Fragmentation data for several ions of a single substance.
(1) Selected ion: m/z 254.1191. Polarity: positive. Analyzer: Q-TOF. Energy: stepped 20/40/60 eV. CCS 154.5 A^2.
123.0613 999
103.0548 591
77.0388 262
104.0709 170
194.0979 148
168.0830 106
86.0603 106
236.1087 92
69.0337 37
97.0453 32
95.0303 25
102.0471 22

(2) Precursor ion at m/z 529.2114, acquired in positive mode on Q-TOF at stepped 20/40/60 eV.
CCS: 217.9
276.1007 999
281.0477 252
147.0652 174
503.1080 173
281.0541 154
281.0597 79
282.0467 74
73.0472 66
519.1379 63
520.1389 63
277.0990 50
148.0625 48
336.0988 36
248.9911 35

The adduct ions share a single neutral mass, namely 253.1118 from 254.1191 as [M+H]+; 253.1111 from 529.2114 as [2M+Na]+.
Formula	C13H16FNO3
Fragments	from the [M+H]+ precursor, 194.0979 C11H13FNO+, 168.0830 C9H11FNO+, 123.0613 C8H8F+, 104.0709 C4H10NO2+, 77.0388 C6H5+
Smiles	CC(CC(=O)O)NC(=O)C(C)c1cccc(F)c1
